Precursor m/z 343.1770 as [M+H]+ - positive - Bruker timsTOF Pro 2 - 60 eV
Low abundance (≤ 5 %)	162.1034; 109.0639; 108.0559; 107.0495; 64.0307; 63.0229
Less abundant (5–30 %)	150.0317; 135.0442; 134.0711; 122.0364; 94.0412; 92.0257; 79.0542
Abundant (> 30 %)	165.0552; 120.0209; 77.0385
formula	C18H22N4O3
groups	methoxy; secondary amine; aniline nitrogen; benzene ring; piperidine; pyrimidine
smiles	COc1cc(CNC2CCCN(c3ncccn3)C2)cc2c1OCO2
